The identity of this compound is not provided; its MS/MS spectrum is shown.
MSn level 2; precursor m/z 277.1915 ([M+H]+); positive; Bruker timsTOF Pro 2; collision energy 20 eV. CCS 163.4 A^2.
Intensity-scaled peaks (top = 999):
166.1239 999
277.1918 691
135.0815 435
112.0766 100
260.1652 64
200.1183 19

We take [M+H]+, so the intact neutral weighs 277.1915 - 1.0073 = 276.1842 Da.
There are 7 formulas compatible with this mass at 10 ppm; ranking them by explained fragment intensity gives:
C16H24N2O2 +1.6 ppm, 95%
C9H21FN8O +7.2 ppm, 72%
C13H25FN2O3 -2.5 ppm, 6%
Assigned: C16H24N2O2; ppm error +1.6; rings + double bonds 6.
Annotated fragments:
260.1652 C16H22NO2+, loss of ammonia (H3N)
166.1239 C10H16NO+, loss of C6H9NO
135.0815 C9H11O+, loss of C7H14N2O
112.0766 C6H10NO+, loss of C10H15NO
Annotation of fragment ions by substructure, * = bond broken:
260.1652 *C1CCC(C(=O)N(C)CCc2ccccc2OC)C1
166.1239 *N(C)CCc1ccccc1OC
135.0815 *CCc1ccccc1OC
112.0766 *C(=O)C1CCC(N)C1
Record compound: 3-amino-N-[2-(2-methoxyphenyl)ethyl]-N-methylcyclopentane-1-carboxamide [C16H24N2O2] COc1ccccc1CCN(C)C(=O)C1CCC(N)C1
